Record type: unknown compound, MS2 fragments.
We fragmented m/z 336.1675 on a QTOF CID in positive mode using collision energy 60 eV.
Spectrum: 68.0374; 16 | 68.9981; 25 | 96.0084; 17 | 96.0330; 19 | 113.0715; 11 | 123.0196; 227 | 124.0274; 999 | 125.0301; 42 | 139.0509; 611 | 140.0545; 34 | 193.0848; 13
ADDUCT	[M+H]+
FRAGMENTS	139.0509 C6H7N2O2+, 123.0196 C5H3N2O2+
FORMULA	C15H21N5O4
RDBE	8
SMILES	CCn1cc(OC2COCC2NC(=O)c2cnn(C)c2OC)cn1
